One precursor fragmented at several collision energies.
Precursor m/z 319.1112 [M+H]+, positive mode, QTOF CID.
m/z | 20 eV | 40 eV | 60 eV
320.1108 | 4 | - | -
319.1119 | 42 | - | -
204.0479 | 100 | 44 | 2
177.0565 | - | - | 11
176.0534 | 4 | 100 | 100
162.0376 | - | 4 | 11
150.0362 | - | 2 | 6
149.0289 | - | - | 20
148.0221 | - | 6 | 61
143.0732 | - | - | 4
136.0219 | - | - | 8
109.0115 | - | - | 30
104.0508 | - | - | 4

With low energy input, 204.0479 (C11H10NOS+) is the prominent product ion; with high energy input, 176.0534 (C10H10NS+) is.
fragments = 204.0479 C11H10NOS+; 176.0534 C10H10NS+; 162.0376 C9H8NS+; 148.0221 C8H6NS+
formula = C16H18N2O3S
smiles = c12ccccc1sc(CCCC(=O)N1CCCC1C(=O)O)n2
